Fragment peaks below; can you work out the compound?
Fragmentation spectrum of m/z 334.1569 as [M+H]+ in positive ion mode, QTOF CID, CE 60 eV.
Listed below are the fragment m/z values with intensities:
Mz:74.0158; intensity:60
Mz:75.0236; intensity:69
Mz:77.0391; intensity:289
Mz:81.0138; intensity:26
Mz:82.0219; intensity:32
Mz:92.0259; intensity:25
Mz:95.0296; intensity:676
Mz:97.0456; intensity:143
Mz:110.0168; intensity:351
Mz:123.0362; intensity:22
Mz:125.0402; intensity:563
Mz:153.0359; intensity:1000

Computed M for [M+H]+: 334.1569 - 1.0073 = 333.1496
Mass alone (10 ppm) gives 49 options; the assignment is C17H20FN3O3, error +2.3 ppm, RDBE 9.
Sub-formulas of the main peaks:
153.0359 C8H6FO2+, loss of C9H15N3O
125.0402 C7H6FO+, loss of C10H15N3O2
97.0456 C6H6F+, loss of C11H15N3O3
95.0296 C6H4F+, loss of C11H17N3O3
82.0219 C5H3F+, loss of C12H18N3O3
77.0391 C6H5+, loss of C11H16FN3O3; phenyl
Fragment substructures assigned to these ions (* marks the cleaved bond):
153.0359 *C(=O)c1ccc(OC)c(F)c1
125.0402 *c1ccc(OC)c(F)c1
97.0456 *c1ccc(*)c(F)c1
95.0296 *c1ccc(*)c(F)c1
The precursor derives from 3-fluoro-4-methoxy-N-[(1S,3R)-3-[(5-methyl-1,3,4-oxadiazol-2-yl)methyl]cyclopentyl]benzamide (C17H20FN3O3), SMILES COc1ccc(C(=O)NC2CCC(Cc3nnc(C)o3)C2)cc1F.
